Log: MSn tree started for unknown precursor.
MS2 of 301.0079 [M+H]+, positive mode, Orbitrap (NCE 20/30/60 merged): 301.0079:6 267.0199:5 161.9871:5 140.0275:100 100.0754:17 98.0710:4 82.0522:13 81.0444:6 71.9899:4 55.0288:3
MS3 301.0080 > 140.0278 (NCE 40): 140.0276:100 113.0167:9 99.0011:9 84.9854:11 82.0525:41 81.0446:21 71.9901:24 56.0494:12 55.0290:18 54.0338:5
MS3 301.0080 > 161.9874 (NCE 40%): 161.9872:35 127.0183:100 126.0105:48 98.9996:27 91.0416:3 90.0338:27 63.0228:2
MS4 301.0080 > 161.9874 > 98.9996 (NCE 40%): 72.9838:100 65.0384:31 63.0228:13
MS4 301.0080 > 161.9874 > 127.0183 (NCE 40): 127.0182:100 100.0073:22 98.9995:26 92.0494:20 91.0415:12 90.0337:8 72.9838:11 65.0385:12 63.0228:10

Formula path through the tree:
C11H11Cl2N4S+ -(C6H5Cl2N)-> C5H6N3S+
C11H11Cl2N4S+ -(C5H5N3S)-> C6H6Cl2N+ -(Cl)-> C6H6ClN+
Q: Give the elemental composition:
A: C11H10Cl2N4S
Q: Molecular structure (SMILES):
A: Clc1ccc(Cl)cc1NC1Nc2cc(C)nn2S1
